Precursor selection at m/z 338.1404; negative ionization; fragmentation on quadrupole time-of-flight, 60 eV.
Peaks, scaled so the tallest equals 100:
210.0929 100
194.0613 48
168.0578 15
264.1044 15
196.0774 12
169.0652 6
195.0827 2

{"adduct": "[M-H]-", "precursor_ion": "C20H20NO4-", "fragments": "264.1044 C17H14NO2-, 210.0929 C14H12NO-, 196.0774 C13H10NO-, 194.0613 C13H8NO-, 168.0578 C12H8O-", "neutral_losses": "C3H6O2 (C3H6O2 (methyl acetate or propionic acid)) to 264.1044", "formula": "C20H21NO4", "rdbe": "11", "smiles": "COc1ccccc1-c1ccc(C(C)NC(=O)C2(C(=O)O)CC2)cc1"}
